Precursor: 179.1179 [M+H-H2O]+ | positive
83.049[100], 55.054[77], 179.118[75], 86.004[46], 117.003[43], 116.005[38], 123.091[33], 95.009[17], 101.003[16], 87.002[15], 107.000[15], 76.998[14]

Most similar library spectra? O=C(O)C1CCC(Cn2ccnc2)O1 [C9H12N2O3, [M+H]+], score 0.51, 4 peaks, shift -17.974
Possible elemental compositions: C10H16N2O2 (+0.1 ppm), C5H17ClN6 (+4.4 ppm)
State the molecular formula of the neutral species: C10H16N2O2
Enter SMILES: Cc1cc(C)n(C(C)C(C)C(=O)O)n1
Instrument: Orbitrap ID-X
Energy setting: NCE 20/30/60 merged
